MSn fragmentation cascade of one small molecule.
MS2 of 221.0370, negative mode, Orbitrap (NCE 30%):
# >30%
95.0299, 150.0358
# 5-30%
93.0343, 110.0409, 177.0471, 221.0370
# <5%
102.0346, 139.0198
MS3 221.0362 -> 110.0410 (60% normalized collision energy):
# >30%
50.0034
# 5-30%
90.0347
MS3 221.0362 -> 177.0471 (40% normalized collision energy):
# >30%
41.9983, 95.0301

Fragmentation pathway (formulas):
C10H6FN2O3- -(CO2)-> C9H6FN2O-
Adduct	[M-H]-
Formula	C10H7FN2O3
Smiles	O=C(O)c1nn(-c2ccccc2F)cc1O
